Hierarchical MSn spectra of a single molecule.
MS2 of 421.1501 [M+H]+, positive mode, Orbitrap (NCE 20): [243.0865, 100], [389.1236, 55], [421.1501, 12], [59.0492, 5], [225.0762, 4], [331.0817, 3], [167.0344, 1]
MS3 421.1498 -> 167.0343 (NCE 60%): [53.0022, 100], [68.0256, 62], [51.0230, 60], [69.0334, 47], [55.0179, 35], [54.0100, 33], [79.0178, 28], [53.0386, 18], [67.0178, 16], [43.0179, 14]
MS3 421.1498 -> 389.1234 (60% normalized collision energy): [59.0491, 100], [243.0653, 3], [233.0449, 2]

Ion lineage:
C21H25O9+ -(C13H18O5)-> C8H7O4+
C21H25O9+ -(CH4O)-> C20H21O8+
FORMULA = C21H24O9
CLASS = Organooxygen compounds / Carbonyl compounds
SMILES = COC(=O)c1cc(OC)cc(OC)c1C(=O)c1coc(CC(C)OC)c(OC)c1=O
NAME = methyl 3,5-dimethoxy-2-[5-methoxy-6-(2-methoxypropyl)-4-oxopyran-3-carbonyl]benzoate
